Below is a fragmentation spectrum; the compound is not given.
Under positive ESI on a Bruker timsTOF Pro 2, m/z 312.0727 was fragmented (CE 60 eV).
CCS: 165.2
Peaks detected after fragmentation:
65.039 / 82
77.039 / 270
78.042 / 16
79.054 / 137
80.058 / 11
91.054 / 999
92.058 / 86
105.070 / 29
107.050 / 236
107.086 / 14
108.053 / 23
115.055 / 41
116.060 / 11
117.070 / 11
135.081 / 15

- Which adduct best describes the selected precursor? [M+H]+
- Neutral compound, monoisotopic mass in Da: 311.0650
- Label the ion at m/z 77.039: C6H5+
- Formula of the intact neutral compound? C14H17NO3S2
- rdbe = 7
- Connectivity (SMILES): c1sc(C)nc1CS(=O)(=O)Cc1ccccc1OCC
